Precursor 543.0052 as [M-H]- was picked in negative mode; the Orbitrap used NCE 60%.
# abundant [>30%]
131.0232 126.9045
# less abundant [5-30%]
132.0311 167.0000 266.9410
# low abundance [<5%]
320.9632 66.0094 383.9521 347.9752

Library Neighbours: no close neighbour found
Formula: C18H18ClIN6O4
Fragments: 167.0000 C5H2ClN5-; 132.0311 C5H2N5-; 131.0232 C5HN5-; 126.9045 I-
Diagnostic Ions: 126.9045 = iodide
Class: Nucleosides, nucleotides, and analogues / Purine nucleosides
Name: 2-Cl-IB-Meca
Smiles: Clc1nc(NCc2cccc(I)c2)c2ncn(C3OC(C(=O)NC)C(O)C3O)c2n1
